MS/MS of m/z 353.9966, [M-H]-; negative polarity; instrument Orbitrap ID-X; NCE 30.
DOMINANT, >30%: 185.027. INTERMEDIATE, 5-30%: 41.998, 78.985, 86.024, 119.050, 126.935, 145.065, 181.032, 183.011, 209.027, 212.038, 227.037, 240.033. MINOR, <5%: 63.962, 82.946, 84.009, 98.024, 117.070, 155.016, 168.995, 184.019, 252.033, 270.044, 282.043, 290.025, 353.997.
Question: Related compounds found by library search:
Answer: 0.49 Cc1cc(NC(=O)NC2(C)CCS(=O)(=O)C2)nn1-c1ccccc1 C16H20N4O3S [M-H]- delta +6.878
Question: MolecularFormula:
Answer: C12H15Cl2NO5S
Question: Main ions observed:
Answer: 209.027 C10H9O3S-, 185.027 C8H9O3S-, 119.050 C8H7O-, 78.985 CH3O2S-, 41.998 CNO-
Question: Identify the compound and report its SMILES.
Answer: CS(=O)(=O)c1ccc(C(O)C(CO)NC(=O)C(Cl)Cl)cc1
Question: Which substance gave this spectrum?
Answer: thiamphenicol
